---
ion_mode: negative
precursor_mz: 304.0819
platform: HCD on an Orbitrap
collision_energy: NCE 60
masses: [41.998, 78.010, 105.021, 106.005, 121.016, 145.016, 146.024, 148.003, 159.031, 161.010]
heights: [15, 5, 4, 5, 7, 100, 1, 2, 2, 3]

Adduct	[M-H]-
Neutral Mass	305.0899
Formula	C15H15NO6
Diagnostic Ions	41.998 = cyanate
Class	Amino acids, peptides, and analogues
Smiles	CC(C)CC(C(=O)O)N1C(=O)c2ccc(C(=O)O)cc2C1=O
